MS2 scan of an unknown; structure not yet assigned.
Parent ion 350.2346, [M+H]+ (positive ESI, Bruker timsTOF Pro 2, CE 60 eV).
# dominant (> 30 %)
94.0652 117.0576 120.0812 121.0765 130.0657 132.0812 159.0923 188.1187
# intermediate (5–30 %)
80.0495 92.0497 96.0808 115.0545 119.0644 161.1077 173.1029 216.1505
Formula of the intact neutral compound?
C21H27N5
Structural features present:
tertiary amine; aniline nitrogen; pyridine; pyrrolidine; pyrimidine
Inferred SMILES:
CN1CCC(CNc2nc(C3CC3)nc3c2CCC3)C1c1cccnc1
